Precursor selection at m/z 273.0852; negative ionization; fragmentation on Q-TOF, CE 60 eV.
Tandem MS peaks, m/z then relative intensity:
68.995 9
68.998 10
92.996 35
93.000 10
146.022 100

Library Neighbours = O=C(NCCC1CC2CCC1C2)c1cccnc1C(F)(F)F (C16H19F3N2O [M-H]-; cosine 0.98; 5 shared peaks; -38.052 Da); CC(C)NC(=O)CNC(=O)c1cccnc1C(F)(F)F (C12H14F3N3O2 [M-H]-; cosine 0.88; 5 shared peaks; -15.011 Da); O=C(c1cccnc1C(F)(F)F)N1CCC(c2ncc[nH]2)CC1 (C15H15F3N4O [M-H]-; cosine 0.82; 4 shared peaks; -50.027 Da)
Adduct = [M-H]-
Neutral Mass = 274.0929
Formula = C12H13F3N2O2
Precursor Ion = C12H12F3N2O2-
Rdbe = 6
Smiles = O=C(NCC(O)C1CC1)c1cccnc1C(F)(F)F
Name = N-(2-cyclopropyl-2-hydroxyethyl)-2-(trifluoromethyl)pyridine-3-carboxamide
